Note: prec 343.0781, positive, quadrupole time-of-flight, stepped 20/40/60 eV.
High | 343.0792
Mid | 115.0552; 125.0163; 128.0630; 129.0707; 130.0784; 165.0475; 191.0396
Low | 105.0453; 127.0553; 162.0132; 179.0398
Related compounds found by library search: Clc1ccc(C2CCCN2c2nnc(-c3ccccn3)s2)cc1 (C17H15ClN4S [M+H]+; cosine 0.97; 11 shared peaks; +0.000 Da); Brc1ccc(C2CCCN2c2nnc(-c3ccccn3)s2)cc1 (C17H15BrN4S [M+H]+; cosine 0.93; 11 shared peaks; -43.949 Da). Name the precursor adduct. [M+H]+. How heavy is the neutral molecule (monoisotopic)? 342.0706. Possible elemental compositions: C17H15ClN4S (+0.7 ppm), C10H18N2O9S (-7.2 ppm), C10H14N8O2S2 (+7.9 ppm), C9H16FN4O7P (-9.5 ppm); 111 CHNOPSFCl formulas within 10 ppm. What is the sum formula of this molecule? C17H15ClN4S. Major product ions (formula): 130.0784 C10H10+, 129.0707 C10H9+, 128.0630 C10H8+, 125.0163 C5H5N2S+, 115.0552 C9H7+. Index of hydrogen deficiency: 12. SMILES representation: Clc1cccc(C2CCCN2c2nnc(-c3ccccn3)s2)c1. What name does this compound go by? 2-{5-[2-(3-chlorophenyl)pyrrolidin-1-yl]-1,3,4-thiadiazol-2-yl}pyridine.
